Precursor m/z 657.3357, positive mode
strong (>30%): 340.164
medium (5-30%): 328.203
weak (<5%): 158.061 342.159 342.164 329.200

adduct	[2M+Na]+
neutral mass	317.1739
formula	C17H23N3O3
fragments	340.164 C17H23N3NaO3+, 158.061 C10H8NO+
smiles	CCC1CN(C(=O)C2CC(=O)N(Cc3ccccn3)C2)CCO1
name	4-(2-ethylmorpholine-4-carbonyl)-1-[(pyridin-2-yl)methyl]pyrrolidin-2-one
instrument	Bruker timsTOF Pro 2
collision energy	40 eV
ccs	248.0
